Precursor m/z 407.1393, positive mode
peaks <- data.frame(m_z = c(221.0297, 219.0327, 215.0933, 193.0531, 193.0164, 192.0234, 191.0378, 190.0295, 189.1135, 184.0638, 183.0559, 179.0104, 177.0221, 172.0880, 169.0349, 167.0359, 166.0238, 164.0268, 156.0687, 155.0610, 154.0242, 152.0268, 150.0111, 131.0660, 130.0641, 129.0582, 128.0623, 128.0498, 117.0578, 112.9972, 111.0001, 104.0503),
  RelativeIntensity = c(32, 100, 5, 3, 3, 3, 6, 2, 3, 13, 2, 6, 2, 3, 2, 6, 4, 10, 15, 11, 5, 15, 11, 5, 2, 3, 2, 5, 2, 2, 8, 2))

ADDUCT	[M+H]+
CANDIDATE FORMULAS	C21H19ClN6O (+2.8 ppm), C16H16F6N6 (-5.0 ppm), C11H22F3N6O5P (-5.2 ppm), C20H24FN2O2PS (+9.9 ppm); 180 CHNOPSFCl formulas within 10 ppm
FORMULA	C21H19ClN6O
SMILES	c1(C)c(C(=O)Nc2cc(-c3n[nH]c(C)n3)ccc2C)cnn1-c1cccc(Cl)c1
INSTRUMENT	Bruker timsTOF Pro 2
COLLISION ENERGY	60 eV
CCS	212.1
